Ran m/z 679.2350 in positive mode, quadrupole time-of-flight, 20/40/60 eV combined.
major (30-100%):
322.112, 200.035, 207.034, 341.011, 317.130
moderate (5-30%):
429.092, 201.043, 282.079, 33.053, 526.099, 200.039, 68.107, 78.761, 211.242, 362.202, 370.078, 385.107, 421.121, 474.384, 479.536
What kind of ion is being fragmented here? [2M+H]+. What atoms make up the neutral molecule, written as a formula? C16H21NO5S. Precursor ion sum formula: C32H43N2O10S2+. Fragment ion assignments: 322.112 C16H20NO4S+; 282.079 C13H16NO4S+. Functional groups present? carboxylic acid, amide, sulfone, benzene ring. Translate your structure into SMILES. CC1(NC(=O)c2ccc(S(C)(=O)=O)cc2)CCCCC1C(=O)O.
